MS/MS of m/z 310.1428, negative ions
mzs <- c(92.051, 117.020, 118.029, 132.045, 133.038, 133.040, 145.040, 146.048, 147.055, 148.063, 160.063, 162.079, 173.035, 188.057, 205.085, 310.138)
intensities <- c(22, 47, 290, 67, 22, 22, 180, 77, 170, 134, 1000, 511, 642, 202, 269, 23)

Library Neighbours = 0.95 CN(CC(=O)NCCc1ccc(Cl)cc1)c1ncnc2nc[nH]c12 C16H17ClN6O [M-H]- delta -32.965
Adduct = [M-H]-
Formula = C15H17N7O
Fragments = 205.085 C8H9N6O-; 188.057 C8H6N5O-; 173.035 C7H3N5O-; 162.079 C7H8N5-; 160.063 C7H6N5-
Groups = amide, pyridine, imidazole, pyrimidine
Smiles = CN(CC(=O)NCCc1ccccn1)c1ncnc2nc[nH]c12
Instrument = Bruker timsTOF Pro 2
Collision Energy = 40 eV
Ccs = 164.0
